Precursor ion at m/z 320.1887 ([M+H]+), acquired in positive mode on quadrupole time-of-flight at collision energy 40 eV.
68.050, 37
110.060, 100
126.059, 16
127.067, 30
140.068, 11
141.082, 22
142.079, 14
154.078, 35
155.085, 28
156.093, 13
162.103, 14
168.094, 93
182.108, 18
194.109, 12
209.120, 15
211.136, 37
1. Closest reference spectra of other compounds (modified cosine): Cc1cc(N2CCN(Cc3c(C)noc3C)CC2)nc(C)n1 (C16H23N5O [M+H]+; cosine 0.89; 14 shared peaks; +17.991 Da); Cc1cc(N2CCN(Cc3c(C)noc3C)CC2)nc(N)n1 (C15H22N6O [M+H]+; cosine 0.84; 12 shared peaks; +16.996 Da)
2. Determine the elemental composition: C16H22FN5O
3. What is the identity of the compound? 4-{4-[(3,5-dimethyl-1,2-oxazol-4-yl)methyl]piperazin-1-yl}-6-ethyl-5-fluoropyrimidine
4. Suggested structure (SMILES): CCc1ncnc(N2CCN(Cc3c(C)noc3C)CC2)c1F
